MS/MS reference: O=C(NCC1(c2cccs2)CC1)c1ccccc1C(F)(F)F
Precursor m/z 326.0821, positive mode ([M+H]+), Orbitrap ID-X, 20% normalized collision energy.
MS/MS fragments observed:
<mz_array>326.0818 266.0633 190.0473 173.0209 170.0412 137.0419 97.0106</mz_array>
<intensity_array>12 3 11 100 13 22 2</intensity_array>
<annotation>"C16H15F3NOS+" "C16H12NOS+" "C8H7F3NO+" "C8H4F3O+" "C8H6F2NO+" "C8H9S+" "C5H5S+"</annotation>
